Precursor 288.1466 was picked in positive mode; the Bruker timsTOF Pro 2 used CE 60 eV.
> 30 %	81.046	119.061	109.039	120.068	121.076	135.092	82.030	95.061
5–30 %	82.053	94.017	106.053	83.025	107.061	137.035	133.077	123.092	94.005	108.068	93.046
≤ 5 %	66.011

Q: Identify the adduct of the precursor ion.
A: [M+H]+
Q: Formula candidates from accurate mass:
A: C14H17N5O2 (+3.8 ppm), C11H21ClF3N3 (+6.0 ppm), C9H18ClN9 (+6.8 ppm), C9H17F4N5O (+8.4 ppm), C13H21NO6 (+8.5 ppm); 19 CHNOPSFCl formulas within 10 ppm
Q: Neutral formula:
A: C14H17N5O2
Q: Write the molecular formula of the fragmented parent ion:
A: C14H18N5O2+
Q: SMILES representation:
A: COc1ccc(C(=O)N2CCCC(c3ncc[nH]3)C2)nn1
Q: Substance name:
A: 3-[3-(1H-imidazol-2-yl)piperidine-1-carbonyl]-6-methoxypyridazine
